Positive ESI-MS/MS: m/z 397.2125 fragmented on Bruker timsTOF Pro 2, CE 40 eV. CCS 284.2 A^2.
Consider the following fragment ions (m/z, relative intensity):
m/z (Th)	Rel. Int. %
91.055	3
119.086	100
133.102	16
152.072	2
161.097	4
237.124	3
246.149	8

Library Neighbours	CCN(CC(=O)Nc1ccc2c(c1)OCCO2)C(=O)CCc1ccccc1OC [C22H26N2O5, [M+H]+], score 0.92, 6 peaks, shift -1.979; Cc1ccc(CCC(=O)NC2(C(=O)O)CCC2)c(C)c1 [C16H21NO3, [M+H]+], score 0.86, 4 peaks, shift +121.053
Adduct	[M+H]+
Formula	C23H28N2O4
Fragments	246.149 C15H20NO2+; 237.124 C12H17N2O3+; 161.097 C11H13O+; 133.102 C10H13+; 119.086 C9H11+; 91.055 C7H7+
Rdbe	11
Smiles	CCN(CC(=O)Nc1ccc2c(c1)OCCO2)C(=O)CCc1ccc(C)cc1C
Name	N-{[(2,3-dihydro-1,4-benzodioxin-6-yl)carbamoyl]methyl}-3-(2,4-dimethylphenyl)-N-ethylpropanamide
